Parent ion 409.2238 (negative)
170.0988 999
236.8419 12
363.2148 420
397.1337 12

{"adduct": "[M+HCOO]-", "candidate_formulas": "C17H28F4N4 (+1.6 ppm), C21H32O5 (+1.7 ppm), C22H28N4O (-2.0 ppm), C19H29FN4O2 (-5.1 ppm); 28 CHNOPSFCl formulas within 10 ppm", "formula": "C22H28N4O", "smiles": "CCc1cccc2c(C3CCN(C(=O)CCc4cncn4C)CC3)c[nH]c12", "instrument": "Bruker timsTOF Pro 2", "collision_energy": "60 eV", "ccs": "283.3"}
